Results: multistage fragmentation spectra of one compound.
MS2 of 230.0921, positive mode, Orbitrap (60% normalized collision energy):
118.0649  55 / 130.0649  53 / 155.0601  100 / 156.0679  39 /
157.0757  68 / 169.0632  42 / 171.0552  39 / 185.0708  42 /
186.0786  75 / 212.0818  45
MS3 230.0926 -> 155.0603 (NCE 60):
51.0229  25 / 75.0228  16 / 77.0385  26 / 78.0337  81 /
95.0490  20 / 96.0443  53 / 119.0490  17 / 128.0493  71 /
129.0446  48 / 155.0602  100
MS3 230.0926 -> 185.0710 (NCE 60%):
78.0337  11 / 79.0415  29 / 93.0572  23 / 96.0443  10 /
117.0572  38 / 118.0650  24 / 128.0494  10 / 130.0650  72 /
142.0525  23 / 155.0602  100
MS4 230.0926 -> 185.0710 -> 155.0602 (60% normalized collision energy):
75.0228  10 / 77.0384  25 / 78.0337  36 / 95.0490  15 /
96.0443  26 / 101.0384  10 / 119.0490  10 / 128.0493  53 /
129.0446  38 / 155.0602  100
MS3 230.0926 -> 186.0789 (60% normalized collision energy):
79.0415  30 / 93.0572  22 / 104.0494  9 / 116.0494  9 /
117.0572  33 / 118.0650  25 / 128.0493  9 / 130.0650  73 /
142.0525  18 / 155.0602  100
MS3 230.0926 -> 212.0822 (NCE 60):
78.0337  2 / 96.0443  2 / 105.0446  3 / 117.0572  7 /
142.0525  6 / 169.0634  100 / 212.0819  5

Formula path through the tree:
C12H12N3O2+ -(C2H5NO2)-> C10H7N2+
C12H12N3O2+ -(CH3NO)-> C11H9N2O+ -(CH2O)-> C10H7N2+
C12H12N3O2+ -(CH2NO)-> C11H10N2O+
C12H12N3O2+ -(H2O)-> C12H10N3O+
Adduct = [M+H]+
Formula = C12H11N3O2
Class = Pyridines and derivatives
Np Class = Alkaloids > Nicotinic acid alkaloids
Smiles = c1cccnc1-c1cc(OC)cc(C=NO)n1
Name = (E)-4-Methoxy(2,2'-bipyridine)-6-carboxaldehyde oxime
Main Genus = Streptomyces
